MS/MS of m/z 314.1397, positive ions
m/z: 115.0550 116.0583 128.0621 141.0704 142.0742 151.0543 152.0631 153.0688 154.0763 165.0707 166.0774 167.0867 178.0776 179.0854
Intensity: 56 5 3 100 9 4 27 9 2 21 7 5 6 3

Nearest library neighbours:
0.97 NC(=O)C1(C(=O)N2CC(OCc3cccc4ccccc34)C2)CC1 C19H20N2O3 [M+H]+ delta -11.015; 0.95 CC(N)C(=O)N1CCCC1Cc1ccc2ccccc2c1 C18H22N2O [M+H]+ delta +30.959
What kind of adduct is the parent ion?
[M+H]+
Anyone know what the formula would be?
C18H19NO4
Fragmentation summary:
178.0776 C14H10+; 167.0867 C13H11+; 165.0707 C13H9+; 152.0631 C12H8+; 141.0704 C11H9+
Assigned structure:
O=C(O)CCC(=O)N1CC(OCc2cccc3ccccc23)C1
MS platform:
Bruker timsTOF Pro 2
Collision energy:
60 eV
CCS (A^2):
172.9
